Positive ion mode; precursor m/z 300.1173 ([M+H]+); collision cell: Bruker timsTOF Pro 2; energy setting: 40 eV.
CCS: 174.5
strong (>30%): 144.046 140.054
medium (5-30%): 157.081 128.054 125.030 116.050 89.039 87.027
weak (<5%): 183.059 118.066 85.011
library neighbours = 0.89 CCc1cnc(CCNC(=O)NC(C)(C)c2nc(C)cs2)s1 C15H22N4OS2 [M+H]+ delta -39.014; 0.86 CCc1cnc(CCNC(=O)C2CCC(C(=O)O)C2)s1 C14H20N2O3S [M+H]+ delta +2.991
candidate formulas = C12H20ClF2NO3 (+0.2 ppm), C8H19ClFN7S (+1.7 ppm), C16H17N3OS (+2.6 ppm), C13H15F6N (-2.8 ppm), C8H21N5O3S2 (+4.8 ppm); 32 CHNOPSFCl formulas within 10 ppm
formula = C16H17N3OS
fragments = 144.046 C9H6NO+; 140.054 C7H10NS+; 128.054 C6H10NS+
smiles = CCc1cnc(CCNC(=O)c2cc3ccccc3[nH]2)s1
